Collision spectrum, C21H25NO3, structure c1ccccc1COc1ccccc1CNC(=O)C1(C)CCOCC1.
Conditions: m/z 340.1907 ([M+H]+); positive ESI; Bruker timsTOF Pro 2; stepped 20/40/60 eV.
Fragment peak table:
81.071:30[C6H9+] 91.055:999[C7H7+] 99.081:191[C6H11O+] 107.050:55[C7H7O+] 119.050:80[C8H7O+] 127.077:94[C7H11O2+] 142.087:54[C7H12NO2+] 144.103:87[C7H14NO2+] 154.080:40[C12H10+] 156.103:39[C8H14NO2+] 169.102:32[C13H13+] 197.097:604[C14H13O+] 248.129:36[C14H18NO3+] 340.192:40[C21H26NO3+]
Ion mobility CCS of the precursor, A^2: 179.8
